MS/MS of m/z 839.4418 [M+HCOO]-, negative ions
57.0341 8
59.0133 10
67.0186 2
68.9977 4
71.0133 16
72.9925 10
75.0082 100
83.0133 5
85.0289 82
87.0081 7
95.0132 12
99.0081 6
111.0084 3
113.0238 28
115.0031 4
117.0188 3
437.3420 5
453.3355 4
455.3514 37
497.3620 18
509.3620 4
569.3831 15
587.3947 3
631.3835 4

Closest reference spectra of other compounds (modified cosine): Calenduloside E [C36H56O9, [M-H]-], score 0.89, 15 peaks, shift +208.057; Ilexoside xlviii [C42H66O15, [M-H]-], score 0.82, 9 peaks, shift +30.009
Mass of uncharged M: 794.4453
Top-ranked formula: C42H66O14
Peak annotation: 569.3831 C35H53O6-, 497.3620 C32H49O4-, 455.3514 C30H47O3-, 113.0238 C5H5O3-, 95.0132 C5H3O2-, 85.0289 C4H5O2-, 75.0082 C2H3O3-, 71.0133 C3H3O2-
Neutral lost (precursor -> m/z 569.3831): C8H14O10
Biosynthetic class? Terpenoids / Triterpenoids / Oleanane triterpenoids
Predicted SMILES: C12(C(=O)OC3OC(CO)C(O)C(O)C3O)CCC(C)(C)CC1C1=CCC3C4(C)CCC(OC5OC(C(=O)O)C(O)C(O)C5O)C(C)(C)C4CCC3(C)C1(C)CC2
Identified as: Wedelin
In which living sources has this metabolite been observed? Panax japonicus, Chenopodium quinoa, Panax stipuleanatus and others
MS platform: Orbitrap ID-X
Which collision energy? NCE 60%
